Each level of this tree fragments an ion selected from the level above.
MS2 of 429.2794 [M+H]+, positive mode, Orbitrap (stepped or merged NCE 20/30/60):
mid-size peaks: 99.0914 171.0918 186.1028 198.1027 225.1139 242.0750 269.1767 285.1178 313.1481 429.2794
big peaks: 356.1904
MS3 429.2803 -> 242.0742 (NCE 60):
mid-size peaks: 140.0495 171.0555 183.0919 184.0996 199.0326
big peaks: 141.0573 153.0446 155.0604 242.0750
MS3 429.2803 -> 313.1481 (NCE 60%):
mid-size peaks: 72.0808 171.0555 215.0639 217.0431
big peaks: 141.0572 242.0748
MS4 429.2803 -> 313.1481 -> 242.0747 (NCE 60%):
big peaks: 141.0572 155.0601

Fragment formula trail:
C23H37N6S+ -(C10H25N3)-> C13H12N3S+
C23H37N6S+ -(C6H16N2)-> C17H21N4S+ -(C4H9N)-> C13H12N3S+
What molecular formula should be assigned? C23H36N6S. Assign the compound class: Piperazines. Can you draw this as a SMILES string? CCN(CC)CCNC(=S)Nc1ccc2nc(N3CCN(CC)CC3)cc(C)c2c1. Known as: D-I03.
